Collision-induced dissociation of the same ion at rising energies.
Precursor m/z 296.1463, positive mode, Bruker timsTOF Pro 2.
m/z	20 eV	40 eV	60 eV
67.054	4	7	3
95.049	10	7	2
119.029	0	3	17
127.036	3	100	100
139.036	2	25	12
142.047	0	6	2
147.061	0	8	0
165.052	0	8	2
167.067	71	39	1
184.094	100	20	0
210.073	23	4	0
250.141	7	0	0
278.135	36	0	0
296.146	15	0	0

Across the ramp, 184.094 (C10H12F2N+) is the base peak at the low end and 127.036 (C7H5F2+) at the high end.
1. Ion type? [M+H]+
2. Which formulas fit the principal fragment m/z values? 278.135 C16H18F2NO+, 210.073 C11H10F2NO+, 184.094 C10H12F2N+, 167.067 C10H9F2+, 139.036 C8H5F2+, 127.036 C7H5F2+, 119.029 C8H4F+
3. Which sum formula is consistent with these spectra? C16H19F2NO2
4. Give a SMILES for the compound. O=C(NCC1(c2ccc(F)cc2F)CC1)C1(O)CCCC1
